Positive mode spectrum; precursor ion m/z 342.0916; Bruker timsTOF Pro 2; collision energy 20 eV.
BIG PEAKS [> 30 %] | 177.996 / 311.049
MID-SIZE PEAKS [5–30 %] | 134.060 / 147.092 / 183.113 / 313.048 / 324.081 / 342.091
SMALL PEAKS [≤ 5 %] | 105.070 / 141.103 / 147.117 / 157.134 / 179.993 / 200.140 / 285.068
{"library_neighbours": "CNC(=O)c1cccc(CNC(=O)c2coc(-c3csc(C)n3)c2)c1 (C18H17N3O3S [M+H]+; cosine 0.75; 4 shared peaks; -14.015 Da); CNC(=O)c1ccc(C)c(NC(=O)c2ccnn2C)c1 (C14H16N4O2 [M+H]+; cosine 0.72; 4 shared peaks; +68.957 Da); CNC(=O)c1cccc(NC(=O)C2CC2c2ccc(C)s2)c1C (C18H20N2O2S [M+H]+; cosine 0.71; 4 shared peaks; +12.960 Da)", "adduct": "[M+H]+", "candidate_formulas": "C17H15N3O3S (+2.7 ppm), C7H19ClF2N5O4P (+3.5 ppm), C12H16ClN7OS (+5.2 ppm), C10H18ClFN5O3P (+6.9 ppm), C16H14F3NO4 (-9.3 ppm); 86 CHNOPSFCl formulas within 10 ppm", "formula": "C17H15N3O3S", "smiles": "CNC(=O)c1ccc(C)c(NC(=O)c2csc(-c3ccoc3)n2)c1"}
